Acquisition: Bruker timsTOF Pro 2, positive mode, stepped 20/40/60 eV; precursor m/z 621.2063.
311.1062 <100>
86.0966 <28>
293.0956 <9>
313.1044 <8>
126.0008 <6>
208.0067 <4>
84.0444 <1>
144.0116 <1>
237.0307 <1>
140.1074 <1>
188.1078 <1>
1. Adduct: [2M+H]+
2. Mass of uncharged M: 310.0987
3. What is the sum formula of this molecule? C14H18N2O4S
4. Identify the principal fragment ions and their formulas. 311.1062 C14H19N2O4S+, 293.0956 C14H17N2O3S+, 208.0067 C9H6NO3S+, 126.0008 C5H4NOS+, 86.0966 C5H12N+
5. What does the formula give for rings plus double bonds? 7
6. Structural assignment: CC(C)CN1CC(C(=O)Nc2cc(C(=O)O)cs2)CC1=O
